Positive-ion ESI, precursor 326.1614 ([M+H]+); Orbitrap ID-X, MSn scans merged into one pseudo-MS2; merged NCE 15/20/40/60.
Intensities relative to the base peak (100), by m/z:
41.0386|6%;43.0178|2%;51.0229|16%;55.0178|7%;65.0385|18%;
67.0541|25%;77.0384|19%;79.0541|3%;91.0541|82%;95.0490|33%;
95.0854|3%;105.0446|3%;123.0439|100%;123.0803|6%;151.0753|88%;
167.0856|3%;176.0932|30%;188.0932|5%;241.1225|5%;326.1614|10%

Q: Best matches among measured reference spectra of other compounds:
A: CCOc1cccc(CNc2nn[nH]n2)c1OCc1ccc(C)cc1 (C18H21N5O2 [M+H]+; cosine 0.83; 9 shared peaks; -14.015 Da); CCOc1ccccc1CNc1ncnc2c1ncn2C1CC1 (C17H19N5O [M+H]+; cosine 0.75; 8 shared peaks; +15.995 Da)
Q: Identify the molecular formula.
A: C17H19N5O2
Q: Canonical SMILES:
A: CCOc1cccc(CNc2nn[nH]n2)c1OCc1ccccc1
